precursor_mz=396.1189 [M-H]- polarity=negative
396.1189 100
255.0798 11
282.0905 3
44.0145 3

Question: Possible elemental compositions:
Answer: C15H25ClF5NOS (-1.0 ppm), C18H21F2N3O3S (-2.5 ppm), C12H20F5N3O6 (-2.6 ppm), C16H23N5O3S2 (+4.9 ppm), C12H27Cl2F2N5OS (-5.0 ppm); 75 CHNOPSFCl formulas within 5 ppm
Question: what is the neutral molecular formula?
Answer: C18H21F2N3O3S
Question: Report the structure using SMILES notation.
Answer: CC(C)CN1CCn2cc(S(=O)(=O)NCc3ccc(F)cc3F)cc2C1=O
Question: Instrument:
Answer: Orbitrap ID-X
Question: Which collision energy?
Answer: 20% (normalized)
